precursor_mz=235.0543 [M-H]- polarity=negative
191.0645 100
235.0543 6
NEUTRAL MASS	236.0619
CANDIDATE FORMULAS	C11H12N2O2S (-1.6 ppm), C6H13ClN6S (+2.0 ppm), C6H12F4N2OS (+3.9 ppm), C19H8 (-4.3 ppm); 11 CHNOPSFCl formulas within 5 ppm
FORMULA	C11H12N2O2S
FRAGMENTS	191.0645 C10H11N2S-
NEUTRAL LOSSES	CO2 (carbon dioxide) to 191.0645
SMILES	n1c(CC)nc(C)c2c(C)c(C(=O)O)sc12
NAME	2-ethyl-4,5-dimethylthieno[2,3-d]pyrimidine-6-carboxylic acid
INSTRUMENT	Orbitrap ID-X
COLLISION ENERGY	NCE 15
